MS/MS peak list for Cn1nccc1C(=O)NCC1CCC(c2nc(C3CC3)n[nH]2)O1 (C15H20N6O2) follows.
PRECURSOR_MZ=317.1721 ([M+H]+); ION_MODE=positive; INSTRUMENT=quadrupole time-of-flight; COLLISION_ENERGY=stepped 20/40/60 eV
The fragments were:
| m/z (Th) | RA | Ion |
| :--- | :--- | :--- |
| 92.0508 | 2 | C6H6N+ |
| 109.0406 | 52 | C5H5N2O+ |
| 136.0880 | 2 | C7H10N3+ |
| 138.0673 | 3 | C6H8N3O+ |
| 148.0877 | 4 | C8H10N3+ |
| 162.1035 | 6 | C9H12N3+ |
| 174.1035 | 28 | C10H12N3+ |
| 192.1141 | 8 | C10H14N3O+ |
| 235.1196 | 2 | C11H15N4O2+ |
| 299.1625 | 20 | C15H19N6O+ |
| 317.1731 | 100 | C15H21N6O2+ |
